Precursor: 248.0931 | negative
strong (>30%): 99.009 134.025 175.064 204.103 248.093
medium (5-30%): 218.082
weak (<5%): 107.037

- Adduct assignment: [M-H]-
- From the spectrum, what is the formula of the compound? C13H15NO4
- NEUTRAL_LOSSES: CH2O (formaldehyde) to 218.082; CO2 (carbon dioxide) to 204.103
- Write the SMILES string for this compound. CCOc1ccc(N2CC(C(=O)O)CC2=O)cc1
- Which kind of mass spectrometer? Bruker timsTOF Pro 2
- CE: 20 eV
- Collision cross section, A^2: 166.6
